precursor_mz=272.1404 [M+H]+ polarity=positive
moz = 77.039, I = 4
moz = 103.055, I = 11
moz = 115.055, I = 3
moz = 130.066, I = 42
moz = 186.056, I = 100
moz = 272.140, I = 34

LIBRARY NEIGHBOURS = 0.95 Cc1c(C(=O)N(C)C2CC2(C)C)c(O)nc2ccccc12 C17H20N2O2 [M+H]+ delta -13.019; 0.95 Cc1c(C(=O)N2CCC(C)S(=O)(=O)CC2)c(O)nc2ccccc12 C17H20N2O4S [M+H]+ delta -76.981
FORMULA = C15H17N3O2
PRECURSOR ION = C15H18N3O2+
RDBE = 9
SMILES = Cc1c(C(=O)N2CCNCC2)c(O)nc2ccccc12
INSTRUMENT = Bruker timsTOF Pro 2
COLLISION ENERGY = 20/40/60 eV combined
